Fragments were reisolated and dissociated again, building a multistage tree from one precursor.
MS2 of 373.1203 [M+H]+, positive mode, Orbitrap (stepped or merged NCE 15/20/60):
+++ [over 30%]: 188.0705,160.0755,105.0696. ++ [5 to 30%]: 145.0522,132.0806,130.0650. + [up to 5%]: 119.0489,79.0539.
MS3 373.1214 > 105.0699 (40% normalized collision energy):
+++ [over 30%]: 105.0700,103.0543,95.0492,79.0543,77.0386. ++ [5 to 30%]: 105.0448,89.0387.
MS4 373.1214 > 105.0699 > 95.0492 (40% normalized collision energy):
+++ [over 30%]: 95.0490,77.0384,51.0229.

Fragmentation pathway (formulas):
C19H21N2O4S+ -(C11H12N2O4S)-> C8H9+
Question: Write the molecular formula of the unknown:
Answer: C19H20N2O4S
Question: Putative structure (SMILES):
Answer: Cc1ccccc1CS(=O)(=O)NC(=O)CN1CCc2ccccc2C1=O
